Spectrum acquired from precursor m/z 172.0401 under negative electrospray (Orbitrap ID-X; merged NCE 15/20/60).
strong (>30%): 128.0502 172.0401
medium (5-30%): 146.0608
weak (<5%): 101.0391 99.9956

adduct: [M-H]-
formula: C10H7NO2
fragments: 128.0502 C9H6N-
smiles: O=C(O)c1cccc2cnccc12
name: Isoquinoline-5-carboxylic acid
